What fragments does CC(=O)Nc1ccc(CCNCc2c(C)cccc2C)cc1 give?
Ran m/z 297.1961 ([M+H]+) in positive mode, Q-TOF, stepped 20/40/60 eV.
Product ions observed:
77.0389 : 4 <C6H5+>
91.0548 : 16 <C7H7+>
103.0549 : 4 <C8H7+>
104.0626 : 4 <C8H8+>
117.0706 : 5 <C9H9+>
119.0864 : 100 <C9H11+>
297.1955 : 2 <C19H25N2O+>
Ion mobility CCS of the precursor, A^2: 173.1
